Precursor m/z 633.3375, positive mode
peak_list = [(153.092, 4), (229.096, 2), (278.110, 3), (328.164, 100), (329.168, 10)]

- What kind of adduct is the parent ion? [2M+Na]+
- Predicted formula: C16H23N3O3
- Main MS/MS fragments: 328.164 C16H23N3NaO3+
- Resolved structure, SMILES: CCC(C)NC(=O)N1CCN(C(=O)c2cccc(O)c2)CC1
- Instrument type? Bruker timsTOF Pro 2
- Collision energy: 60 eV
- CCS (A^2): 242.6
